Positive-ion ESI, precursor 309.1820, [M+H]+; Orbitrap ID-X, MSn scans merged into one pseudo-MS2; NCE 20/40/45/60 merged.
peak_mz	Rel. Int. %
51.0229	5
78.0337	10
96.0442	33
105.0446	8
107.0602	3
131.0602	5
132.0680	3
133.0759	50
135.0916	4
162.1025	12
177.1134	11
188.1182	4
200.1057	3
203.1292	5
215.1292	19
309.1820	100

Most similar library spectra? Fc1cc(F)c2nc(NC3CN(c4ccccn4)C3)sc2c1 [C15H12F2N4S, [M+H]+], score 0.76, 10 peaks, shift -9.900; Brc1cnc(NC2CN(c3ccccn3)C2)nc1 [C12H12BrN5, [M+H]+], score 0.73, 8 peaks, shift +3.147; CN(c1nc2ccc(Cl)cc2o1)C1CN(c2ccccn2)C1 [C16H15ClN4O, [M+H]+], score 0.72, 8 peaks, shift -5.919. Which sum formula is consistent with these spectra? C17H20N6. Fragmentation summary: 215.1292 C12H15N4+; 177.1134 C9H13N4+; 162.1025 C9H12N3+; 133.0759 C8H9N2+; 78.0337 C5H4N+. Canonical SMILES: C1C(N(C)c2cc(C)nc3cc(C)nn23)CN1c1ccccn1.
